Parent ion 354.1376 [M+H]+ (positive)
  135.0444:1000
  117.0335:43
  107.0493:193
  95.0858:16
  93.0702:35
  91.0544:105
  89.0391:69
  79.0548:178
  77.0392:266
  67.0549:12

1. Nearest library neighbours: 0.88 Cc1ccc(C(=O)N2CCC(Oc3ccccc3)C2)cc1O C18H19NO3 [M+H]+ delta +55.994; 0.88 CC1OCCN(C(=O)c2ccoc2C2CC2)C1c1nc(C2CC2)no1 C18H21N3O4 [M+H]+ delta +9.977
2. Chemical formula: C17H23NO5S
3. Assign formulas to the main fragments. 135.0444 C8H7O2+; 107.0493 C7H7O+; 77.0392 C6H5+
4. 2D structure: O=C(O)c1cccc(CS(=O)(=O)NCC2CCC3(CCCC3)O2)c1
5. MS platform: Bruker timsTOF Pro 2
6. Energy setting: 60 eV
7. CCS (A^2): 178.4
